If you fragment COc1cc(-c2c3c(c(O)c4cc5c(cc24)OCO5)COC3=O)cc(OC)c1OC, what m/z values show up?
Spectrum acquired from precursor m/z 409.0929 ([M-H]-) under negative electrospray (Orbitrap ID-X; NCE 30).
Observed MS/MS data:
305.0443;5 319.0598;3 320.0677;27 335.0542;58 335.0925;42 349.0705;48 350.0781;100 364.0940;25 382.0679;6 394.0681;9 396.0837;6 409.0915;49
